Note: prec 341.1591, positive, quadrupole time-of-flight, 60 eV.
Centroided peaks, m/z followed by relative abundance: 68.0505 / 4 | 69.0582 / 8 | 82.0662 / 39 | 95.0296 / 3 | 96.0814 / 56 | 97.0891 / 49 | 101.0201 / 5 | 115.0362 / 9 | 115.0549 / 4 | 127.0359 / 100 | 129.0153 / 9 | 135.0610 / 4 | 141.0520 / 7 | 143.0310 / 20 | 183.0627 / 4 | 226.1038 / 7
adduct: [M+H]+
formula: C16H19F3N4O
groups: tertiary amine; benzene ring; piperidine; aryl fluoride
smiles: FCCn1ncnc1CN1CCC(Oc2ccc(F)cc2F)CC1
